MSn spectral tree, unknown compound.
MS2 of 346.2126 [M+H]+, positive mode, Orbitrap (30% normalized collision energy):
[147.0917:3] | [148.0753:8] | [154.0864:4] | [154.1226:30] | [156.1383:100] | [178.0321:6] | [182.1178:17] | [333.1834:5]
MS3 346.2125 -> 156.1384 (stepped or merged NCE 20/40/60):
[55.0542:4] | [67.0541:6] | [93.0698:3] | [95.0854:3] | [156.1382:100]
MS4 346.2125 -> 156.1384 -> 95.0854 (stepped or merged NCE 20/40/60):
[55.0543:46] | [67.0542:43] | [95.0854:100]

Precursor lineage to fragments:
C19H28N3O3+ -(C10H10N2O2)-> C9H18NO+ -(C2H7NO)-> C7H11+
formula: C19H27N3O3
smiles: C1(C2CCN(C(=O)NCc3ccc(C(=O)NC)cc3)C2)CCOCC1
